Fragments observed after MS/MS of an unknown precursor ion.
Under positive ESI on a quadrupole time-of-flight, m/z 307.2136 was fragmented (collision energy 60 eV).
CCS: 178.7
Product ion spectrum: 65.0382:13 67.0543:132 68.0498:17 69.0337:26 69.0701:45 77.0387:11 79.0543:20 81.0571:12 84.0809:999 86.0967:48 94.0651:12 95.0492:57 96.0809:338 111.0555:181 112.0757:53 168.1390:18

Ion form [M+H]+; neutral M computed as 307.2136 - 1.0073 = 306.2063.
Formula: C16H26N4O2, +2.4 ppm, RDBE 6 (one of 11 candidates at 10 ppm).
Going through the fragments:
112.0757 C6H10NO+, loss of C10H17N3O
111.0555 C5H7N2O+, loss of C11H20N2O
96.0809 C6H10N+, loss of C10H17N3O2
95.0492 C6H7O+, loss of C10H20N4O
86.0967 C5H12N+, loss of C11H15N3O2
84.0809 C5H10N+, loss of C11H17N3O2
67.0543 C5H7+, loss of C11H20N4O2
Suggested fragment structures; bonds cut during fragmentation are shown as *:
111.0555 *c1nnc(C2CC2)o1
96.0809 *CNC1(*)CCCC1
95.0492 *C(=O)C1(*)CCCC1
86.0967 *NC1(*)CCCC1
Name: 1-{[(5-cyclopropyl-1,3,4-oxadiazol-2-yl)methyl]amino}-N-(2-methylpropyl)cyclopentane-1-carboxamide; Formula: C16H26N4O2; SMILES: CC(C)CNC(=O)C1(NCc2nnc(C3CC3)o2)CCCC1
